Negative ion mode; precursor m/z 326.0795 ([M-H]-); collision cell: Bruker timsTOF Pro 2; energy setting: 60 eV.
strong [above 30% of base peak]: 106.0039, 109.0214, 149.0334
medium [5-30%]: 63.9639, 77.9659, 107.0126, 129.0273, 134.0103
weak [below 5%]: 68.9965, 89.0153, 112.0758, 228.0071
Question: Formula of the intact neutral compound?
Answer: C11H16F3N3O3S
Question: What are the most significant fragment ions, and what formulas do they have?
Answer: 149.0334 C5H4F3N2-; 129.0273 C5H3F2N2-; 77.9659 NO2S-; 68.9965 CF3-; 63.9639 O2S-
Question: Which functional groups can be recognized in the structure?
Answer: sulfonamide; pyrazole; trifluoromethyl
Question: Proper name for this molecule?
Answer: rac-N-[(2R,3S)-2-ethyloxolan-3-yl]-1-methyl-3-(trifluoromethyl)-1H-pyrazole-4-sulfonamide
Question: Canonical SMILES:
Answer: CCC1OCCC1NS(=O)(=O)c1cn(C)nc1C(F)(F)F
